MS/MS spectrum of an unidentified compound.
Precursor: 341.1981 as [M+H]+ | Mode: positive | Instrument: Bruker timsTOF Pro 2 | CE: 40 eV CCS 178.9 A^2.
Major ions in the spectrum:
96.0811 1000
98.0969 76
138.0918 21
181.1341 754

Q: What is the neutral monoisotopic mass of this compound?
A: 340.1899
Q: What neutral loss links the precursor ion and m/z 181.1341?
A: C9H8N2O
Q: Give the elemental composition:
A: C19H24N4O2
Q: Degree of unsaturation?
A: 10
Q: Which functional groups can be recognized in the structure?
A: lactam; tertiary amine; benzene ring; piperidine
Q: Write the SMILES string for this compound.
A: o1nc(-c2ccccc2)nc1CCN1CCCC(N2CCCC2=O)C1
